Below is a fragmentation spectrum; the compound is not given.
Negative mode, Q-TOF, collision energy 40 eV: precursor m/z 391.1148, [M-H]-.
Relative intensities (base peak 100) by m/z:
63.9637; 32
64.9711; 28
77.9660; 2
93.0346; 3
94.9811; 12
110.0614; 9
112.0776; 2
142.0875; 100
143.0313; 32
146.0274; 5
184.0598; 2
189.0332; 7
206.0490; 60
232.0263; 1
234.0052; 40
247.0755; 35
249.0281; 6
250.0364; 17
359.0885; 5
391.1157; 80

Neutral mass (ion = [M-H]-): 391.1148 + 1.0073 = 392.1221 Da.
Accurate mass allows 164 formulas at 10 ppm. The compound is C16H22F2N2O5S (+0.8 ppm, 6 rings plus double bonds).
The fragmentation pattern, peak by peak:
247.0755 C9H15N2O4S-, loss of C7H6F2O
234.0052 C8H6F2NO3S-, loss of C8H15NO2
206.0490 C7H12NO4S-, loss of C9H9F2NO
143.0313 C7H5F2O-, loss of C9H16N2O4S
142.0875 C7H12NO2-, loss of C9H9F2NO3S
64.9711 HO2S-, loss of C16H20F2N2O3
63.9637 O2S-, loss of C16H21F2N2O3
Annotated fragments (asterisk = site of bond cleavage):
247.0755 *C(C)NS(=O)(=O)N1CCC(C(=O)OC)CC1
234.0052 *C(NS(*)(=O)=O)c1ccc(OC(F)F)cc1
206.0490 *S(=O)(=O)N1CCC(C(=O)OC)CC1
143.0313 *c1ccc(OC(F)F)cc1
The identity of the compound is c1cc(OC(F)F)ccc1C(C)NS(=O)(=O)N1CCC(C(=O)OC)CC1, formula C16H22F2N2O5S.
